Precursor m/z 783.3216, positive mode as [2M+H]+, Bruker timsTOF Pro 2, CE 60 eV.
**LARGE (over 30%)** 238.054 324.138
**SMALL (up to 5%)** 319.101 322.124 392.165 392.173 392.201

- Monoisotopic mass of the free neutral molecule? 391.1566
- Precursor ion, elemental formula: C38H51N6O8S2+
- Annotated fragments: 324.138 C15H22N3O3S+, 238.054 C11H12NO3S+
- Which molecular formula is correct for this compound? C19H25N3O4S
- Calc. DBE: 9
- What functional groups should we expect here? amide; sulfonamide; benzene ring; piperazine
- SMILES: C1CN(C(=O)c2cc(S(=O)(=O)NC3CC3)ccc2C)CCN1C(=O)C1CC1
